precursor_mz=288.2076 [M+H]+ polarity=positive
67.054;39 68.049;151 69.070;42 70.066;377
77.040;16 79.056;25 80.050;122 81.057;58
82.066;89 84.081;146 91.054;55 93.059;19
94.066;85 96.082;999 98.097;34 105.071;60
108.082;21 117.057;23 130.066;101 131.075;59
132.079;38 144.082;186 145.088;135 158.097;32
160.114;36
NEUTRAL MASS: 287.1998
FORMULA: C17H25N3O
FRAGMENTS: 144.082 C10H10N+; 96.082 C6H10N+; 84.081 C5H10N+; 70.066 C4H8N+; 68.049 C4H6N+
SMILES: C=CCNC(=O)CN1CCC(Nc2ccc(C)cc2)CC1
INSTRUMENT: Bruker timsTOF Pro 2
COLLISION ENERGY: 60 eV
CCS: 173.1
